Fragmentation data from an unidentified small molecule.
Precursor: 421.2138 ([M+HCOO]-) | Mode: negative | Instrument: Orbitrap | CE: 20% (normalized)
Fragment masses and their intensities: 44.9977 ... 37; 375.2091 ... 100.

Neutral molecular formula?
C21H29FN2O3
Canonical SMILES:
CC(C)C(=O)N1CCC(C(=O)NC2(c3ccc(F)cc3)CCOCC2)CC1
Identified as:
N-[4-(4-fluorophenyl)oxan-4-yl]-1-(2-methylpropanoyl)piperidine-4-carboxamide
